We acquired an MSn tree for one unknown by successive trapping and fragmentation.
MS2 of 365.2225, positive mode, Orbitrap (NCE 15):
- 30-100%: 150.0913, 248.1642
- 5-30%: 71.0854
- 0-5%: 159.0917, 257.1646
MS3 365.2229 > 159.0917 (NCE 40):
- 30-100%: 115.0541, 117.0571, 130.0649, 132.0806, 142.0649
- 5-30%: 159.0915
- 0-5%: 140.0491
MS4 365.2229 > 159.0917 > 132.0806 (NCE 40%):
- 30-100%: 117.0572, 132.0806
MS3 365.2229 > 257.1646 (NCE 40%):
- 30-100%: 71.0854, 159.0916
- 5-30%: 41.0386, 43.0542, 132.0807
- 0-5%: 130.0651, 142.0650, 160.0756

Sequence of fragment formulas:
C23H29N2O2+ -(C13H18O2)-> C10H11N2+ -(CHN)-> C9H10N+
C23H29N2O2+ -(C7H8O)-> C16H21N2O+
Q: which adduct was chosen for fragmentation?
[M+H]+
Which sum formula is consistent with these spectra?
C23H28N2O2
Molecular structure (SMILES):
CCC(CC)C(=O)NCC(c1ccc(OC)cc1)c1c[nH]c2ccccc12
